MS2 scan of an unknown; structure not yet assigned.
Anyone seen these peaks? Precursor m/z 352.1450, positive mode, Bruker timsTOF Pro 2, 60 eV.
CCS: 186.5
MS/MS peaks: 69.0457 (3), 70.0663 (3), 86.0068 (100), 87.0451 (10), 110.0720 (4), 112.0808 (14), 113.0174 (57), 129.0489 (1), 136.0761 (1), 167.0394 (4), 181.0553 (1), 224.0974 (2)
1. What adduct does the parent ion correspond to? [M+H]+
2. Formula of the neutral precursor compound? C15H21N5O3S
3. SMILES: Cc1cn2nc(N3CCN(C(=O)CC4COCCO4)CC3)sc2n1
